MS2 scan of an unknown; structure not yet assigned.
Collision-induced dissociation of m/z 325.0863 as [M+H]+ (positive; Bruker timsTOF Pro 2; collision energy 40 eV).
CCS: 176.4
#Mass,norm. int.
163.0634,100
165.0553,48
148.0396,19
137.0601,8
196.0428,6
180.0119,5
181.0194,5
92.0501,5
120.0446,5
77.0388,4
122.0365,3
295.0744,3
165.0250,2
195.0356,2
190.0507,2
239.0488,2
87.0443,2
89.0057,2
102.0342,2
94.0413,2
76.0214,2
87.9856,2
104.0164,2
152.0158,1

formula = C14H16N2O5S
smiles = COc1ccc(-c2nnc(SCC3COCO3)o2)cc1OC
